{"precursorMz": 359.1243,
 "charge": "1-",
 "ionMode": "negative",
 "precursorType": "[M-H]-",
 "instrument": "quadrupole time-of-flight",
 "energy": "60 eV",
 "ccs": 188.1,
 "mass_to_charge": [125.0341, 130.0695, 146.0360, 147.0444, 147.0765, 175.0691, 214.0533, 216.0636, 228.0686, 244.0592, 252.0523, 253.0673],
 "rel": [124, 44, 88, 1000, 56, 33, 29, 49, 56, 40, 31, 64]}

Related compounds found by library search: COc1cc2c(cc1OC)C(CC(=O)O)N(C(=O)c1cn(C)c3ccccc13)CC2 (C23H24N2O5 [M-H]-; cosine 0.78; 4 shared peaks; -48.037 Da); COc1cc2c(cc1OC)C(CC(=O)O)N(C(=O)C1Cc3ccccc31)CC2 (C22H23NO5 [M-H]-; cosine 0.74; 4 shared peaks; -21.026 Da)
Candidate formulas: C18H20N2O6 (-1.6 ppm), C11H26ClN4O5P (-3.8 ppm), C12H21F4N4O2P (-6.2 ppm), C11H20ClF3N6O2 (+7.6 ppm), C17H21N4O3P (-9.9 ppm); 96 CHNOPSFCl formulas within 10 ppm
What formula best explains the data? C18H20N2O6
Major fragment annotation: 147.0444 C9H7O2-; 146.0360 C9H6O2-; 125.0341 C5H5N2O2-
Translate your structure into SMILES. COc1cc2c(cc1OC)C(CC(=O)O)N(C(=O)c1cc(C)no1)CC2
